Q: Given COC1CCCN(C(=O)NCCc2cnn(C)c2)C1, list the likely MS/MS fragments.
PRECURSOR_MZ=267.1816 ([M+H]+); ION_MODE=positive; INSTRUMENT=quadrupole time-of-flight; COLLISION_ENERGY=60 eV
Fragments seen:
M/Z: 67.042 67.055 70.066 80.050 82.066 83.062 84.081 109.076
Abund: 6 4 4 5 15 4 100 25
label: [C4H5N+] [C5H7+] [C4H8N+] [C5H6N+] [C5H8N+] [C4H7N2+] [C5H10N+] [C6H9N2+]
CCS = 158.9
